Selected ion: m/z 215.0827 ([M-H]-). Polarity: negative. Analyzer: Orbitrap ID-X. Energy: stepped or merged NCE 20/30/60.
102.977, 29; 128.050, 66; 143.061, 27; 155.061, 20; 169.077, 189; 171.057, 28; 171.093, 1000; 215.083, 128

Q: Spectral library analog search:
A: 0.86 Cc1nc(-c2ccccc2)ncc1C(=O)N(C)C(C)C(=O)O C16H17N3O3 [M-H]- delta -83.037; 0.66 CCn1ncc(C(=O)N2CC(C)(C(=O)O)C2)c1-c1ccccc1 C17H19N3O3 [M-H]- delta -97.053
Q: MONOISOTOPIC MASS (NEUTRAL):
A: 216.0899
Q: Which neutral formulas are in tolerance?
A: C12H12N2O2 (+0.5 ppm), C7H15F3N2S (-3.8 ppm), C7H13ClN6 (+4.4 ppm); 5 CHNOPSFCl formulas within 5 ppm
Q: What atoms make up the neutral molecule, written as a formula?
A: C12H12N2O2
Q: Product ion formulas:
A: 171.093 C11H11N2-, 169.077 C11H9N2-, 128.050 C9H6N-
Q: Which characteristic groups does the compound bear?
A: carboxylic acid; benzene ring; pyridine
Q: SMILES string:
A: CN(C)c1cc(C(=O)O)c2ccccc2n1
